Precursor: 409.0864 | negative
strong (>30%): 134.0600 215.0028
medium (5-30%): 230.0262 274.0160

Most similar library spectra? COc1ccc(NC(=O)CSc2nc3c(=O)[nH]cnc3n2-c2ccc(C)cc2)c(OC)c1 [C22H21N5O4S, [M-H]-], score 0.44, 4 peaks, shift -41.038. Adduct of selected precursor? [M-H]-. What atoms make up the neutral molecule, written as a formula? C21H18N2O5S. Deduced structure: COc1ccc(-c2ccc(C(=O)O)o2)c(NC(=S)NC(=O)c2ccccc2C)c1. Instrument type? Orbitrap ID-X. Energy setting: NCE 20.
